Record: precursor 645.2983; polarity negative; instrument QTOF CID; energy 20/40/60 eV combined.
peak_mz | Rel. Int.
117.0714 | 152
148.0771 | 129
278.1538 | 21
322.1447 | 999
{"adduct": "[2M-H]-", "formula": "C20H21NO3", "rdbe": "11", "groups": "carboxylic acid, amide, benzene ring, pyrrolidine", "smiles": "Cc1c(C)cccc1C(=O)N1CC(C(=O)O)C(c2ccccc2)C1"}
